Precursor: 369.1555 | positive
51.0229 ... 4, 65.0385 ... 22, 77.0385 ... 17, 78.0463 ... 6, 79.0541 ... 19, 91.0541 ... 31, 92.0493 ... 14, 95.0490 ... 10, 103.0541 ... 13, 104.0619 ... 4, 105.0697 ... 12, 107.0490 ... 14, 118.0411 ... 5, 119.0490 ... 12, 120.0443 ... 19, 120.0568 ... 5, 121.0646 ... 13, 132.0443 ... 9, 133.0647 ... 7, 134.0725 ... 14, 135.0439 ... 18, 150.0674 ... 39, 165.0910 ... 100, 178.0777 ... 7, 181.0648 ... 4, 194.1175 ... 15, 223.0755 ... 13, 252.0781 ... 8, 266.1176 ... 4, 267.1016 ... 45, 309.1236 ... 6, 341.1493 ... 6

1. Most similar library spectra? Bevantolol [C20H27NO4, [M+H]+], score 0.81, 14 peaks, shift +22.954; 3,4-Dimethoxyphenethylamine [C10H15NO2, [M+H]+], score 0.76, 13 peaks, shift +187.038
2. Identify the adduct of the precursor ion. [M+H]+
3. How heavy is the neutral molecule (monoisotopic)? 368.1485
4. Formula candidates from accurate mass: C19H20N4O4 (-0.6 ppm), C11H22ClFN8O3 (-1.4 ppm), C12H17FN10O3 (+3.6 ppm); 42 CHNOPSFCl formulas within 5 ppm
5. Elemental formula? C19H20N4O4
6. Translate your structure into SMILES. COc1ccc(CCNC(=O)Cn2nnc3ccccc3c2=O)cc1OC
7. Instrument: Orbitrap ID-X, MSn scans merged into one pseudo-MS2
8. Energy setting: merged NCE 15/20/40/60
